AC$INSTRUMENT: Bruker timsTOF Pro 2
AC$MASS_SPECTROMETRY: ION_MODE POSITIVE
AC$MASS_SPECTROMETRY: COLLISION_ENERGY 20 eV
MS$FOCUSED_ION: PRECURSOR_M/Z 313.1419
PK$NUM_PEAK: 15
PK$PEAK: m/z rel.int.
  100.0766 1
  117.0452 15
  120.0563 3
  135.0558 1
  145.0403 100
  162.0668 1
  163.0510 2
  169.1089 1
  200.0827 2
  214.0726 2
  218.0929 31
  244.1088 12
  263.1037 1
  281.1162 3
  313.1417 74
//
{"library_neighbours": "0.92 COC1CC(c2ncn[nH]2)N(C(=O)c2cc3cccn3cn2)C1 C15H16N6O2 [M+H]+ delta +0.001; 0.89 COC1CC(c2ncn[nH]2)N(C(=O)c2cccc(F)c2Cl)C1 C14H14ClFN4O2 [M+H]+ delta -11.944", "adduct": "[M+H]+", "formula": "C15H16N6O2", "precursor_ion": "C15H17N6O2+", "fragments": "244.1088 C13H14N3O2+; 218.0929 C11H12N3O2+; 145.0403 C8H5N2O+; 117.0452 C7H5N2+", "smiles": "COC1CC(c2ncn[nH]2)N(C(=O)c2ccc3cc[nH]c3n2)C1"}
